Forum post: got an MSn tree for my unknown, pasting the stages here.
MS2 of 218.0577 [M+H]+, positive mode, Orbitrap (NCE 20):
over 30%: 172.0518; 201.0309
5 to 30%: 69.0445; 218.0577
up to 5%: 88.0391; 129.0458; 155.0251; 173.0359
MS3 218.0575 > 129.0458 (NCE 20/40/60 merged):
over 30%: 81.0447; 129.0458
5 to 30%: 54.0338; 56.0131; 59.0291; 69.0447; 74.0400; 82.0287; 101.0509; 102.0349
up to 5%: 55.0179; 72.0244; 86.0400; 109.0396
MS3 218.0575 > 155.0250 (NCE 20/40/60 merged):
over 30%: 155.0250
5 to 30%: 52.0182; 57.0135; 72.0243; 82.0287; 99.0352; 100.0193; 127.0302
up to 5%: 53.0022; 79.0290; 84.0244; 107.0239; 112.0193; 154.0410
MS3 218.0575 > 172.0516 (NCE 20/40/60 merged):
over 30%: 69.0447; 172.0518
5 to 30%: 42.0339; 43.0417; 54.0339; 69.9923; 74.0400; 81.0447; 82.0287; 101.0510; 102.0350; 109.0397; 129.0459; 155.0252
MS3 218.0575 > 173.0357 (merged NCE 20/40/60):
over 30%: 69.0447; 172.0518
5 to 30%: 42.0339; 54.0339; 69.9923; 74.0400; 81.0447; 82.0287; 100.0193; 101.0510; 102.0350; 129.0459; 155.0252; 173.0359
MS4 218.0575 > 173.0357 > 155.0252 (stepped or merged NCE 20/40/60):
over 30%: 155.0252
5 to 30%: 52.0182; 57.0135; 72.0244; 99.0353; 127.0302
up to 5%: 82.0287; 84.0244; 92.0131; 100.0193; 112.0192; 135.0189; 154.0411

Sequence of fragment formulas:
C7H9FN3O4+ -(C2H3NO3)-> C5H6FN2O+
C7H9FN3O4+ -(CH5NO2)-> C6H4FN2O2+
C7H9FN3O4+ -(CH2O2)-> C6H7FN3O2+
C7H9FN3O4+ -(CH3NO)-> C6H6FN2O3+ -(H2O)-> C6H4FN2O2+
{"formula": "C7H8FN3O4", "smiles": "NC(Cn1cc(F)c(=O)[nH]c1=O)C(=O)O", "name": "(S)-(-)-5-fluorowillardiine"}
